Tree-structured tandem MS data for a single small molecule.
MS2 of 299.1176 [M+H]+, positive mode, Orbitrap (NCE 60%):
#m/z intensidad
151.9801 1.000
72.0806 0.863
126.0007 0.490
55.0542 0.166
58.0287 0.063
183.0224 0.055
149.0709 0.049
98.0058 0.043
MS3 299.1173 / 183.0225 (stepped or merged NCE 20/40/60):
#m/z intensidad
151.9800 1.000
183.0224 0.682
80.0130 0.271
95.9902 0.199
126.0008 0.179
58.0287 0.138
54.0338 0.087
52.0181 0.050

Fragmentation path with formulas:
C12H19N4O3S+, minus C5H12N2O gives C7H7N2O2S+
Formula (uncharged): C12H18N4O3S. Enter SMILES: O=C(Nc1sccc1C(=O)NC)NC(C(N)=O)C(C)C.
